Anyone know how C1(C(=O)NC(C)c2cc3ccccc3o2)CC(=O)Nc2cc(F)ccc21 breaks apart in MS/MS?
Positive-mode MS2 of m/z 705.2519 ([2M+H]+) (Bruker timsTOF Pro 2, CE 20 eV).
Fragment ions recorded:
- strong (over 30%): 353.130	145.065
- medium (5 to 30%): 235.087
- weak (up to 5%): 146.060
CCS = 247.1
